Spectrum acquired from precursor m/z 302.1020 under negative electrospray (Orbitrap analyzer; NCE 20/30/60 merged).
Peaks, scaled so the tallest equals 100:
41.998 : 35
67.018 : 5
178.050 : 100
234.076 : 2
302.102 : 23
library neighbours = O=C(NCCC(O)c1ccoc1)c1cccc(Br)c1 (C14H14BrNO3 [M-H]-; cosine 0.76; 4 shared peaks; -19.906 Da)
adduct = [M-H]-
formula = C16H17NO5
groups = ester, amide, alcohol, methoxy, benzene ring, furan
smiles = COC(=O)c1ccc(C(=O)NCCC(O)c2ccco2)cc1
